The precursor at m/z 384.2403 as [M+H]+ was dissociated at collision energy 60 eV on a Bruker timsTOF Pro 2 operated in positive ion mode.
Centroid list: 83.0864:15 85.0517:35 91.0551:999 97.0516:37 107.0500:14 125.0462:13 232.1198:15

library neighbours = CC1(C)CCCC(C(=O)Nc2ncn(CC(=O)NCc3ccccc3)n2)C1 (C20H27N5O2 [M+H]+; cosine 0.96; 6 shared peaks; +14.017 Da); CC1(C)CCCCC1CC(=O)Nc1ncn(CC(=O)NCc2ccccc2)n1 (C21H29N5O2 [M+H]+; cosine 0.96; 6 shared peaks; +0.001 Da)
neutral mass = 383.2321
formula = C21H29N5O2
smiles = CC(CC1CCCCC1)C(=O)Nc1ncn(CC(=O)NCc2ccccc2)n1
